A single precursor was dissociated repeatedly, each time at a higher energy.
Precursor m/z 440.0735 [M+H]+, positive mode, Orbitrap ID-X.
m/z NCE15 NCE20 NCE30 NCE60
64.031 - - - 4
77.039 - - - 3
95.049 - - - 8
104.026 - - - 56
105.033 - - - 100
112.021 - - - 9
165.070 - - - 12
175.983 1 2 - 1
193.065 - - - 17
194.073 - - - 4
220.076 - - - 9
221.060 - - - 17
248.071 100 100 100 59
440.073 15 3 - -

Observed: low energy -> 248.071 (C16H10NO2+) base peak; high energy -> 105.033 (C7H5O+) base peak.
Question: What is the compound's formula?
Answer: C21H17N3O4S2
Question: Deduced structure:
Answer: n1cc(-c2ccccc2)oc1-c1ccccc1C(=O)NCc1ccc(S(N)(=O)=O)s1
